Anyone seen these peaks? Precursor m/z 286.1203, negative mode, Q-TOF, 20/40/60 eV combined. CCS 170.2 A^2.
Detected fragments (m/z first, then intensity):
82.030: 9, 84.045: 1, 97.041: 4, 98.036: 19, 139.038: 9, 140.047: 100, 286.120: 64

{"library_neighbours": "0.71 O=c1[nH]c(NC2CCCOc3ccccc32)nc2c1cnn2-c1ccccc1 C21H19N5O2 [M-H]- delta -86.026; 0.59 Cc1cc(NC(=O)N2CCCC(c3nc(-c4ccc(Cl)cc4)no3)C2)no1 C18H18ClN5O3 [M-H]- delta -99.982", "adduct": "[M-H]-", "neutral_mass": "287.1270", "candidate_formulas": "C15H17N3O3 (+2.0 ppm), C13H22NO4P (-3.7 ppm), C10H17F4N3O2 (+6.6 ppm); 28 CHNOPSFCl formulas within 10 ppm", "formula": "C15H17N3O3", "fragments": "140.047 C5H6N3O2-, 98.036 C3H4N3O-, 82.030 C4H4NO-", "rdbe": "9", "groups": "alcohol; urea; benzene ring", "smiles": "Cc1cc(NC(=O)NC2(CO)Cc3ccccc3C2)no1"}
